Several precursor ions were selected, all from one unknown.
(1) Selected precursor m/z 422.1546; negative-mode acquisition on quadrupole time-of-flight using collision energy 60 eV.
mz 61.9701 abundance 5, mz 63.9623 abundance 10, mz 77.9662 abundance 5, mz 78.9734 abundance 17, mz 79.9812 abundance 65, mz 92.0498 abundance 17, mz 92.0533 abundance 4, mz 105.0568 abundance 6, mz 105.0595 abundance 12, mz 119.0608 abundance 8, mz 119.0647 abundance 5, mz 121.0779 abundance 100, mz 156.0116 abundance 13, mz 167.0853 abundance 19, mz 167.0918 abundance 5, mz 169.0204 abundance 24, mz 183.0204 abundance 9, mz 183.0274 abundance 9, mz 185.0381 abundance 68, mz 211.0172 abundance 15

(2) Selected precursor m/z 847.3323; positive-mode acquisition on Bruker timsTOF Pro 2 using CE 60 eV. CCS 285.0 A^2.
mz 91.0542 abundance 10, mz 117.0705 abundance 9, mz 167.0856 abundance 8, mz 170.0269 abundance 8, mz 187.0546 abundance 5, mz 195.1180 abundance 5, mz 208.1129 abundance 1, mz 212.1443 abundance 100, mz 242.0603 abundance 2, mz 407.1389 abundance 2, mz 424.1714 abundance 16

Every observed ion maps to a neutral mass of 423.1619 from 422.1546 as [M-H]-; 423.1625 from 847.3323 as [2M+H]+.
Candidate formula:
C23H25N3O3S
MS2 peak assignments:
from the [M-H]- precursor, 185.0381 C7H9N2O2S-; 169.0204 C7H7NO2S-; 121.0779 C7H9N2-; 79.9812 H2NO2S-; 78.9734 HNO2S-
Deduced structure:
NS(=O)(=O)c1cccc(CNC(=O)NCCC(c2ccccc2)c2ccccc2)c1
